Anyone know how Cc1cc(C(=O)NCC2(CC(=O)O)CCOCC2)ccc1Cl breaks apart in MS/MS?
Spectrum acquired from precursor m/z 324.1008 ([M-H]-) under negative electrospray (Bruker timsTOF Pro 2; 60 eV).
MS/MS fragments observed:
```
m=125.017;h=100.0
m=132.045;h=5.1
m=168.023;h=8.1
m=280.107;h=5.1
```
CCS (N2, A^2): 179.7
